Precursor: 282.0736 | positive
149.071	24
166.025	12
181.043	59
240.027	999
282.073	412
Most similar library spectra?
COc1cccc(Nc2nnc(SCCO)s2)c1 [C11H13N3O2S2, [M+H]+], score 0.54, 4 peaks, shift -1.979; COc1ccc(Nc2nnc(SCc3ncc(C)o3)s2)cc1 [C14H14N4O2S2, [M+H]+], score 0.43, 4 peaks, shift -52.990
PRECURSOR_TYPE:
[M+H]+
Formulas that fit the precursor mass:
C12H15N3OS2 (+2.4 ppm), C9H13F6NS (-3.4 ppm), C17H9F2NO (+3.9 ppm), C12H9F6N (+8.6 ppm), C6H15ClF3N5S (-9.1 ppm); 42 CHNOPSFCl formulas within 10 ppm
Elemental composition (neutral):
C12H15N3OS2
Groups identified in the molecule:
methoxy; aniline nitrogen; thioether; benzene ring
Report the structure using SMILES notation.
COc1cccc(Nc2nnc(SC(C)C)s2)c1
MS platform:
Bruker timsTOF Pro 2
CE:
20 eV
CCS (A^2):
167.4
